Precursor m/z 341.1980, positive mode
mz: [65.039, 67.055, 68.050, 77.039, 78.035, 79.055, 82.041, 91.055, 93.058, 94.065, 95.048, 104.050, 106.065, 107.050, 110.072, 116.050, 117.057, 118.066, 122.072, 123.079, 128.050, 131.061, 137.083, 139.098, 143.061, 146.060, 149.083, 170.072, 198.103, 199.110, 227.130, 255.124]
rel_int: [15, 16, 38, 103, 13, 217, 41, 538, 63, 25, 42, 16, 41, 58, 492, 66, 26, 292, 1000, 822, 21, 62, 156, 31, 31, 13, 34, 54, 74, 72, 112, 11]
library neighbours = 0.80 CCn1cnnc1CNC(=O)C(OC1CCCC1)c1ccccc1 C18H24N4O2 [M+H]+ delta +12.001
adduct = [M+H]+
neutral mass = 340.1899
candidate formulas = C11H26ClFN8O (+1.5 ppm), C19H24N4O2 (+2.3 ppm), C15H32O6S (-3.6 ppm), C13H29ClN4O4 (+8.8 ppm); 37 CHNOPSFCl formulas within 10 ppm
formula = C19H24N4O2
precursor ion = C19H25N4O2+
fragments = 122.072 C6H8N3+, 110.072 C5H8N3+, 91.055 C7H7+
diagnostic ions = 91.055 = benzyl/tropylium, 77.039 = phenyl
smiles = c1ccc(C(OC2CCCC2)C(=O)NCc2nnc3n2CCC3)cc1
name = 2-(cyclopentyloxy)-2-phenyl-N-({5H,6H,7H-pyrrolo[2,1-c][1,2,4]triazol-3-yl}methyl)acetamide
instrument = Bruker timsTOF Pro 2
collision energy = 60 eV
ccs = 188.4
